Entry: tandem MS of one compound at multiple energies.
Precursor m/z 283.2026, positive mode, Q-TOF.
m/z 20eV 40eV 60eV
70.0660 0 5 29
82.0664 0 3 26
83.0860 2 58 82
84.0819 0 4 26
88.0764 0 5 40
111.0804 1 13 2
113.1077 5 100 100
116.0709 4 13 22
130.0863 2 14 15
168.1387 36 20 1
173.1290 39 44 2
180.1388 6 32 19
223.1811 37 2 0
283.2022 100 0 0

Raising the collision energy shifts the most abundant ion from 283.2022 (C15H27N2O3+) to 113.1077 (C6H13N2+).
Question: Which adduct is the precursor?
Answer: [M+H]+
Question: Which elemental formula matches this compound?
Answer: C15H26N2O3
Question: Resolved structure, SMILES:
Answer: O=C(O)CCN1CCCN(C(=O)CC2CCCC2)CC1
